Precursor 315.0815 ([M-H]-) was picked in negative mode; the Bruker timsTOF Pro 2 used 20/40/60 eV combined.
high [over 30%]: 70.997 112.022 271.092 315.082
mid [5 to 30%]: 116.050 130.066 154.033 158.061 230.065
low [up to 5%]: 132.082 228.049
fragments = 271.092 C15H15N2OS-, 154.033 C7H8NOS-, 112.022 C5H6NS-
neutral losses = CO2 (carbon dioxide) to 271.092
formula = C16H16N2O3S
groups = carboxylic acid, amide, benzene ring, thiazole
smiles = c12ccccc1C(CC(=O)O)CN2C(=O)c1sc(C)nc1C
name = 2-[1-(2,4-dimethyl-1,3-thiazole-5-carbonyl)-2,3-dihydro-1H-indol-3-yl]acetic acid
